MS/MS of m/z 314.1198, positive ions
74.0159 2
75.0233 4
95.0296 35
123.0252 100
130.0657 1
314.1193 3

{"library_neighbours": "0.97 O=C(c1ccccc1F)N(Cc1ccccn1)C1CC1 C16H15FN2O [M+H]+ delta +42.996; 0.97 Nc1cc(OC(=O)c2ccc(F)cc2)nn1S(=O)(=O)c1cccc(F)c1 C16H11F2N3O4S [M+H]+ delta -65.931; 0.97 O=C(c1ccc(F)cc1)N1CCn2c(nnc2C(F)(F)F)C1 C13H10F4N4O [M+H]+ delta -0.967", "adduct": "[M+H]+", "formula": "C18H16FNO3", "precursor_ion": "C18H17FNO3+", "fragments": "123.0252 C7H4FO+; 95.0296 C6H4F+; 75.0233 C6H3+", "groups": "ester; amide; methoxy; benzene ring; aryl fluoride", "smiles": "COC(=O)C1CCN(C(=O)c2ccc(F)cc2)c2ccccc21", "instrument": "Bruker timsTOF Pro 2", "collision_energy": "20/40/60 eV combined", "ccs": "165.5"}
